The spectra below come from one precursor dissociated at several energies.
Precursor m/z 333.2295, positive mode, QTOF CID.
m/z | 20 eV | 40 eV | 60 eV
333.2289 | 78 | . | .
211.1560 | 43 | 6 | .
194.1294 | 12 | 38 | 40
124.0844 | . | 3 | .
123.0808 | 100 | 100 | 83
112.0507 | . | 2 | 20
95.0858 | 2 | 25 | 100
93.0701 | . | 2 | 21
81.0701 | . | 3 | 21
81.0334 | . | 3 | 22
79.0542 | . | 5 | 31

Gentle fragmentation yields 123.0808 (C8H11O+) as the main ion, while stronger fragmentation makes 95.0858 (C7H11+) the main ion.
1. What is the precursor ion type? [M+H]+
2. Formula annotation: C18H28N4O2
3. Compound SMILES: Cn1c(CC2CCCCC2NC(=O)C=C2CCCCC2)n[nH]c1=O
